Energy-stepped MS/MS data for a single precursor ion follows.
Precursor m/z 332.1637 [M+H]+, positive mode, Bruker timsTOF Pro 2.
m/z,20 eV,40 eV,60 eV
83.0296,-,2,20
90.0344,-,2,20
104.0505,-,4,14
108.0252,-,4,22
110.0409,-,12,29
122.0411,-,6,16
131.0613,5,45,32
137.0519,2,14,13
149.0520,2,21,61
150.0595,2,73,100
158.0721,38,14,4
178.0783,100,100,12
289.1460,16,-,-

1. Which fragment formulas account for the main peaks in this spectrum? 178.0783 C9H9FN3+; 122.0411 C7H5FN+; 110.0409 C6H5FN+; 108.0252 C6H3FN+; 90.0344 C6H4N+
2. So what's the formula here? C15H18FN7O
3. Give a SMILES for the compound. Cc1nnnn1-c1cc(NCc2nc(CC(C)C)no2)ccc1F
4. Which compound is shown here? 4-fluoro-3-(5-methyl-1H-1,2,3,4-tetrazol-1-yl)-N-{[3-(2-methylpropyl)-1,2,4-oxadiazol-5-yl]methyl}aniline
